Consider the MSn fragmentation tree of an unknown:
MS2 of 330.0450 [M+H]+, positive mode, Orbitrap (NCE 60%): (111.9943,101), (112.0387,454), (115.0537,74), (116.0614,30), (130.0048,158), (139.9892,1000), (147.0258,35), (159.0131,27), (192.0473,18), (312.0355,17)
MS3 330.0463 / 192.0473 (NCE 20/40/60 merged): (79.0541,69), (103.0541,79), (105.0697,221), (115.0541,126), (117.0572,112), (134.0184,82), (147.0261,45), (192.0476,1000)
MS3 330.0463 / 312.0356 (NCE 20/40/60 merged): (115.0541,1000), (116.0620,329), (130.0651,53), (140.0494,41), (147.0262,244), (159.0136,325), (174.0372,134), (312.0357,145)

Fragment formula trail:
C16H13ClN3OS+, minus H2O gives C16H11ClN3S+
1. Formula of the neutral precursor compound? C16H12ClN3OS
2. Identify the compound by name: 2-chloro-N-(5-methyl-4-phenyl-1,3-thiazol-2-yl)pyridine-3-carboxamide
3. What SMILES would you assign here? Cc1sc(NC(=O)c2cccnc2Cl)nc1-c1ccccc1
